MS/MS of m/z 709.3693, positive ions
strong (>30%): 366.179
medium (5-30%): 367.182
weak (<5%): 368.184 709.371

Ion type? [2M+Na]+. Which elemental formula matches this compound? C19H25N3O3. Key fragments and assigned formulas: 366.179 C19H25N3NaO3+. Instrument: Bruker timsTOF Pro 2. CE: 20 eV. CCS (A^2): 262.2.
